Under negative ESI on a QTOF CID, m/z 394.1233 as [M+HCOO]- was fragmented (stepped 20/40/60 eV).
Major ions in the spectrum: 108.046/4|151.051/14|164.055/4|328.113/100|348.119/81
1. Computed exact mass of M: 349.1260
2. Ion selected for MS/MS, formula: C18H21FN3O4S-
3. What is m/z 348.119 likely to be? C17H19FN3O2S-
4. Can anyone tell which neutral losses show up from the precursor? CH2O2 (formic acid from the adduct) to 348.119
5. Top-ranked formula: C17H20FN3O2S
6. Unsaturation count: 9
7. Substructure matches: amide; tertiary amine; pyridine; pyrrolidine; thiophene
8. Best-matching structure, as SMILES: Cn1cc(C(=O)NCC2CC(F)CN2Cc2cccs2)ccc1=O
